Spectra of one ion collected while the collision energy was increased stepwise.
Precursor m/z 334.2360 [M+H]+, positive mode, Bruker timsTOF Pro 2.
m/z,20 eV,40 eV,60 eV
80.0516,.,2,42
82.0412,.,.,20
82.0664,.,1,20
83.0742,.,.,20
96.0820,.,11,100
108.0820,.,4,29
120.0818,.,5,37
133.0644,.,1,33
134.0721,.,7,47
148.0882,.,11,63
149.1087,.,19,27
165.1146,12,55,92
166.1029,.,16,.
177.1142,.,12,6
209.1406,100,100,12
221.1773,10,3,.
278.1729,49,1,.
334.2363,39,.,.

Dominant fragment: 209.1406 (C10H17N4O+) at low energy, 96.0820 (C6H10N+) at high energy.
{"formula": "C16H27N7O", "smiles": "COCc1n[nH]c(C2CCCCN2Cc2ncnn2C(C)(C)C)n1"}
